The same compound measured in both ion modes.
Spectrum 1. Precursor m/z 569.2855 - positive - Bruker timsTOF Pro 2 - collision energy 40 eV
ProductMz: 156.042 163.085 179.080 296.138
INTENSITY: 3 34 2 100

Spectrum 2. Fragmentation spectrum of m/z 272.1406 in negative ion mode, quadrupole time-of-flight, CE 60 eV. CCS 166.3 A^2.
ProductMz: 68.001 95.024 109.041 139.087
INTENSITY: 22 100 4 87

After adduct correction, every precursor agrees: 273.1481 from 569.2855 as [2M+Na]+, 273.1479 from 272.1406 as [M-H]-.
- Neutral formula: C15H19N3O2
- Which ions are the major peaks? from the [2M+Na]+ precursor, 296.138 C15H19N3NaO2+
- Elucidated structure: CCC(CC)C(=O)Nc1nonc1-c1ccc(C)cc1
